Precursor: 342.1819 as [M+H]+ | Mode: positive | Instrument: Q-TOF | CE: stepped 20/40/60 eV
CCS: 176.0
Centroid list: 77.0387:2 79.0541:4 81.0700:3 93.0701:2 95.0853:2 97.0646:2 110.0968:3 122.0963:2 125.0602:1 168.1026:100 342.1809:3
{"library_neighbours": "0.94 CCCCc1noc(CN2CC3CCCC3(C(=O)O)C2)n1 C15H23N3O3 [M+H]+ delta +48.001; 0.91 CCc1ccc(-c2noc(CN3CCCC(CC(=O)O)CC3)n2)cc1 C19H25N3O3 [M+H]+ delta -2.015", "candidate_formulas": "C19H23N3O3 (+2.0 ppm), C9H21F2N9O3 (+3.2 ppm), C10H28N7O2PS (-4.9 ppm), C14H23F4N3O2 (+5.8 ppm); 42 CHNOPSFCl formulas within 10 ppm", "formula": "C19H23N3O3", "smiles": "O=C(O)C12CCCC1CN(Cc1nc(CCc3ccccc3)no1)C2"}
